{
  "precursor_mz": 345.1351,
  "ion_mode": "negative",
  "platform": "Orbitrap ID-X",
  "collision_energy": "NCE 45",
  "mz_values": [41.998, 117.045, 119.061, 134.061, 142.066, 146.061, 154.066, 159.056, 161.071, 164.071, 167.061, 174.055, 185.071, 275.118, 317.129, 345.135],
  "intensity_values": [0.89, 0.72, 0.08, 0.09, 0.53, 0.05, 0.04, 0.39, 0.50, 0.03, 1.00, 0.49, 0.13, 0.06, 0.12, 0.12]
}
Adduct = [M-H]-
Formula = C20H18N4O2
Smiles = CC(=O)Nc1ccc(C=NNC(=O)c2cc3ccccc3nc2C)cc1
